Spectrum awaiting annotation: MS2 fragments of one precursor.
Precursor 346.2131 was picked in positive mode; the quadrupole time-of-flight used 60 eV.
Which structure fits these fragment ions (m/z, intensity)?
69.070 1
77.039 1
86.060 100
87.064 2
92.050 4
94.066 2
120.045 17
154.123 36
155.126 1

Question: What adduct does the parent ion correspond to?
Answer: [M+H]+
Question: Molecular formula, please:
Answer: C19H27N3O3
Question: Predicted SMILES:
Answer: CCNC(=O)c1ccc(NC(=O)C2COCCN2CC2CCC2)cc1
